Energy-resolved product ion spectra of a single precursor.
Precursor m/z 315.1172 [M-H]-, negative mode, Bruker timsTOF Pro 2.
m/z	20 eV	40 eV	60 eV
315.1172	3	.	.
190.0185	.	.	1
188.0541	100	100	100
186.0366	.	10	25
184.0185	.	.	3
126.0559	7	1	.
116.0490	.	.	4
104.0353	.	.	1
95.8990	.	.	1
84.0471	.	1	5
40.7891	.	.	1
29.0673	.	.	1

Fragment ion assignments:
188.0541 C11H10NS-
Give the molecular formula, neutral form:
C17H20N2O2S
What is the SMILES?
CNC(=O)CCCC(=O)Nc1cccc(-c2sccc2C)c1
